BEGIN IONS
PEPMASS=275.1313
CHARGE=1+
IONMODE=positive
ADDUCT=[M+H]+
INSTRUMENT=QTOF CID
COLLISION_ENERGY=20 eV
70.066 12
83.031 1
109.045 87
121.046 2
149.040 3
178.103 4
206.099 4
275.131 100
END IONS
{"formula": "C14H15FN4O", "smiles": "n1ccn(CC(=O)N(Cc2ccc(F)cc2)C2CC2)n1"}
